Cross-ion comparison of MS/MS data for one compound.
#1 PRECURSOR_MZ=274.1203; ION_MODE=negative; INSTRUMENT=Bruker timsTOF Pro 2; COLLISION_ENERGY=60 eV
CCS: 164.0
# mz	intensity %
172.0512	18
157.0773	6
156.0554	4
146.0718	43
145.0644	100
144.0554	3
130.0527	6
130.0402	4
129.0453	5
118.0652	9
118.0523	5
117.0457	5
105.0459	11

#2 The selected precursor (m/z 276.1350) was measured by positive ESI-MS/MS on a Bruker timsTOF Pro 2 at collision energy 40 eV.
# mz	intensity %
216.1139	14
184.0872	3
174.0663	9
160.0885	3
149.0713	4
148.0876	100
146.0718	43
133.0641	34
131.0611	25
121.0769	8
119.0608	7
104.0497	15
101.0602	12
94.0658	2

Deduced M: 275.1276 from 274.1203 as [M-H]-, 275.1277 from 276.1350 as [M+H]+.
1. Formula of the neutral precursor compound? C14H17N3O3
2. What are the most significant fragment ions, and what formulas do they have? from the [M+H]+ precursor, 216.1139 C12H14N3O+; 148.0876 C8H10N3+; 146.0718 C8H8N3+; 131.0611 C8H7N2+; 101.0602 C5H9O2+
3. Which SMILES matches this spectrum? COC(=O)CCCC(=O)Nc1cc(C)c2cn[nH]c2c1
